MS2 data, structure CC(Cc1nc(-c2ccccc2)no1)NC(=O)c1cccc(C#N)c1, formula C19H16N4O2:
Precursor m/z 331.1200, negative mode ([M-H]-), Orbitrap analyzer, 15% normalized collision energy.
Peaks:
41.9981 30 CNO-
44.9977 504
56.0137 21
145.0402 758 C8H5N2O-
159.0558 999 C9H7N2O-
171.0558 40 C10H7N2O-
331.1202 42 C19H15N4O2-
